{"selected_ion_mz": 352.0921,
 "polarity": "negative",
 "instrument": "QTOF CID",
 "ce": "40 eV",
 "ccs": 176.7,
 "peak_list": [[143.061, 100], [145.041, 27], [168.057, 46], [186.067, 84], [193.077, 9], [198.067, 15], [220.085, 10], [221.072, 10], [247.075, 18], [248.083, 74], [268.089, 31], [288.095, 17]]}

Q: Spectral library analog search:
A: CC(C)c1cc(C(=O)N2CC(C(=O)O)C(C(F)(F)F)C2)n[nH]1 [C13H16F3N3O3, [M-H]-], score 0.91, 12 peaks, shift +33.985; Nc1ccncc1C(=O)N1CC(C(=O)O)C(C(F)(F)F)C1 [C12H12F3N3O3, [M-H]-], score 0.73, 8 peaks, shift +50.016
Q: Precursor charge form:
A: [M-H]-
Q: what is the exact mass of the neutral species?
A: 353.0987
Q: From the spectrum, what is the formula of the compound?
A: C16H14F3N3O3
Q: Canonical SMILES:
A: O=C(O)C1CN(C(=O)c2cc(-c3ccccc3)[nH]n2)CC1C(F)(F)F
